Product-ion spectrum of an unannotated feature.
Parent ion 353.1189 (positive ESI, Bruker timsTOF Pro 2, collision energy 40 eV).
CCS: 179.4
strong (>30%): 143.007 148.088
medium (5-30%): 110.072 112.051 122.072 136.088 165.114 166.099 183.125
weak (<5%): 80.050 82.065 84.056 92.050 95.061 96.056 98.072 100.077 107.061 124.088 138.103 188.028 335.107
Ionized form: [M+H]+
Neutral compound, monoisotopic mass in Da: 352.1102
How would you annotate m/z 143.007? C7H5ClF+
Name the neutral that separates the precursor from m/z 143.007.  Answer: C9H14N4O2
Molecular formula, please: C16H18ClFN4O2
Which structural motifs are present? amide, benzene ring, aryl fluoride, aryl chloride
Structure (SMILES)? n1c(C)n[nH]c1C1CCC(CNC(=O)Cc2ccc(F)cc2Cl)O1
Name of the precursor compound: 2-(2-chloro-4-fluorophenyl)-N-{[(2R,5S)-5-(3-methyl-1H-1,2,4-triazol-5-yl)oxolan-2-yl]methyl}acetamide
